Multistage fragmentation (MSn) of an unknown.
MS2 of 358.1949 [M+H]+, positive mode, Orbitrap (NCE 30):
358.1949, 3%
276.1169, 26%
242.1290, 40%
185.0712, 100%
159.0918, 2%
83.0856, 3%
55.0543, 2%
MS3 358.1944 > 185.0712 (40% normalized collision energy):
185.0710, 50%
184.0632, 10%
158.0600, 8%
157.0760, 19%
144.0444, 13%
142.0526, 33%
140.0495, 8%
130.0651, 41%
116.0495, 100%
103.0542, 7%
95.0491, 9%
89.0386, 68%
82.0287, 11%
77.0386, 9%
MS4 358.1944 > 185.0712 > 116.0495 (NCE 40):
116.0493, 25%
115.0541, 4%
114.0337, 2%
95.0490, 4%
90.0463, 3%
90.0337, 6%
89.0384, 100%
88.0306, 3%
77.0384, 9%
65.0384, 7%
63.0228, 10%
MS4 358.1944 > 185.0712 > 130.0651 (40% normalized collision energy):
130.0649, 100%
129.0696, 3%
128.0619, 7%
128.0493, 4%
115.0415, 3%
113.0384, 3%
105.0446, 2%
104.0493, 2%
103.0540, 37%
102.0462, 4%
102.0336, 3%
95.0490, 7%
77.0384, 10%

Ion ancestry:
C20H28N3OS+ -(C9H19NS)-> C11H9N2O+ -(C2HNO)-> C9H8N+
Anyone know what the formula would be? C20H27N3OS. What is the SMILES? C1(SCCCNC(=O)c2cc(C)nn2-c2ccccc2)CCCCC1. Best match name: N-[3-(CYCLOHEXYLSULFANYL)PROPYL]-3-METHYL-1-PHENYL-1H-PYRAZOLE-5-CARBOXAMIDE.
